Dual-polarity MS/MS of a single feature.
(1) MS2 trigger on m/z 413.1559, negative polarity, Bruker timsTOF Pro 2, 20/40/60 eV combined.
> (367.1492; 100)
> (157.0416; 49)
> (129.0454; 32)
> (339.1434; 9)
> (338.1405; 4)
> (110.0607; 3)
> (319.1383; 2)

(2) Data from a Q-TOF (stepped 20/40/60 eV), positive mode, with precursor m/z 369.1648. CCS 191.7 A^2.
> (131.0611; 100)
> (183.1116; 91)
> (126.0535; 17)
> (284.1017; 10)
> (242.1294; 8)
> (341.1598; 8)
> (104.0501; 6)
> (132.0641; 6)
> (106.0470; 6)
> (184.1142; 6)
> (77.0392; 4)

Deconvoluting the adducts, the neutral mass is 368.1577 from 413.1559 as [M+HCOO]-; 368.1575 from 369.1648 as [M+H]+.
What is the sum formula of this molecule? C16H19F3N6O
Top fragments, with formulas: from the [M+H]+ precursor, 183.1116 C7H14F3N2+, 126.0535 C4H7F3N+, 106.0470 C4H6F2N+
Annotated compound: 1-[3-methyl-4-(2,2,2-trifluoroethyl)piperazin-1-yl]-2-[4-(1H-1,2,3,4-tetrazol-1-yl)phenyl]ethan-1-one
Output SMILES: CC1CN(C(=O)Cc2ccc(-n3cnnn3)cc2)CCN1CC(F)(F)F
